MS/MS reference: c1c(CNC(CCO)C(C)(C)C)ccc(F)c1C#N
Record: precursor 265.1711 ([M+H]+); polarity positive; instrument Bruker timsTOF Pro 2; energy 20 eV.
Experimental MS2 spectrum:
mass_to_charge: [69.0699, 97.1013, 115.1123, 134.0405, 151.0672, 265.1715]
rel_int: [10, 100, 9, 47, 39, 60]
assignment: ["C5H9+", "C7H13+", "C7H15O+", "C8H5FN+", "C8H8FN2+", "C15H22FN2O+"]
